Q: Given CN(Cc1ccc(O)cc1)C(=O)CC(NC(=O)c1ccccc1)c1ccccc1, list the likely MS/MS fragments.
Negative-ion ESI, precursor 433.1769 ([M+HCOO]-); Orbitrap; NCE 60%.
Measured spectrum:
  160.0764 (158)
  120.0451 (967)
  119.0500 (24)
  72.0450 (1000)
  56.0137 (36)
  44.9978 (214)
  41.9981 (386)
